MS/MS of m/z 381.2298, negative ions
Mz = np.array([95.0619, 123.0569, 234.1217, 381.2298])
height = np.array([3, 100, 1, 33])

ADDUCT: [M-H]-
CANDIDATE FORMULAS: C22H30N4O2 (+0.5 ppm), C16H36Cl2N6 (-2.0 ppm), C16H32F2N4O4 (-5.5 ppm), C10H27F5N10 (+8.0 ppm), C19H40ClO3P (-8.6 ppm); 41 CHNOPSFCl formulas within 10 ppm
FORMULA: C22H30N4O2
FRAGMENTS: 123.0569 C6H7N2O-; 95.0619 C5H7N2-
SMILES: c1cccc(CN2CCC(CC)(CNC(=O)c3c(C)c(C)n[nH]c3=O)CC2)c1
INSTRUMENT: Bruker timsTOF Pro 2
COLLISION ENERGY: 40 eV
CCS: 205.8
